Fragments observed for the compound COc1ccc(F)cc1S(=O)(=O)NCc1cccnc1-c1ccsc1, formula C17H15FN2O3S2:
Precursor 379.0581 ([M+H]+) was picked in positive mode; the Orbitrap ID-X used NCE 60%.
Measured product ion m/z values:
117.057 (2), 130.065 (34), 141.057 (8), 147.026 (10), 156.068 (5), 157.076 (12), 173.029 (34), 174.037 (100)
